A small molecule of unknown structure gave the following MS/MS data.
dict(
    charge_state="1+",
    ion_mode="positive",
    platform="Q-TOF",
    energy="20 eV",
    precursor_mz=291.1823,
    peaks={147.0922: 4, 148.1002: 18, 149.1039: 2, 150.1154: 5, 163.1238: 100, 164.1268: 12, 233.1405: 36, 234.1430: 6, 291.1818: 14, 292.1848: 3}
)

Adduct [M+H]+ -> M = 291.1823 - 1.0073 = 290.1750 Da
Entry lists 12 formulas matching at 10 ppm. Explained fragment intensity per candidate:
C15H22N4O2 +2.6 ppm, 95%
C10H23ClN8 +5.5 ppm, 22%
C14H26O6 +7.2 ppm, 19%
C8H19FN10O +7.9 ppm, 94%
C10H20F2N8 -9.9 ppm, 66%
Selected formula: C15H22N4O2 (error +2.6 ppm, RDBE 7).
Which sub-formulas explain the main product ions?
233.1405 C12H17N4O+, loss of C3H6O
163.1238 C10H15N2+, loss of C5H8N2O2
150.1154 C9H14N2+, loss of C6H9N2O2
148.1002 C9H12N2+, loss of C6H11N2O2
147.0922 C9H11N2+, loss of C6H12N2O2
Fragment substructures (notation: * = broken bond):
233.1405 *c1noc(CN(C)c2ccccc2N(C)C)n1
163.1238 *CN(C)c1ccccc1N(C)C
150.1154 *N(C)c1ccccc1N(C)C
148.1002 *N(C)c1ccccc1N(C)C
We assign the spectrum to N1-{[3-(1-methoxyethyl)-1,2,4-oxadiazol-5-yl]methyl}-N1,N2,N2-trimethylbenzene-1,2-diamine, formula C15H22N4O2, SMILES o1nc(C(C)OC)nc1CN(C)c1ccccc1N(C)C.
